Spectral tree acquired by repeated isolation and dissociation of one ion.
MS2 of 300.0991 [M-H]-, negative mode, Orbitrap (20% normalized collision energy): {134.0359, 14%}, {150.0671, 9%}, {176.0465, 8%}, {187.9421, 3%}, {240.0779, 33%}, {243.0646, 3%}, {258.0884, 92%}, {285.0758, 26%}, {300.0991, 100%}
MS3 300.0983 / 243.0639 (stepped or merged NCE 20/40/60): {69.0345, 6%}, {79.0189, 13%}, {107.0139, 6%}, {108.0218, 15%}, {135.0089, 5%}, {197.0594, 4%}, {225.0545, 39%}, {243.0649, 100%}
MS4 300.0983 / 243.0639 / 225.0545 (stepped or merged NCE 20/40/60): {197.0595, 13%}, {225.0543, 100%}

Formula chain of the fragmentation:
C15H14N3O4-, minus C3H5O gives C12H9N3O3-, minus H2O gives C12H7N3O2-
1. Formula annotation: C15H15N3O4
2. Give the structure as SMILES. COc1ccc(Oc2ncccc2NC(C)=O)c(C(N)=O)c1
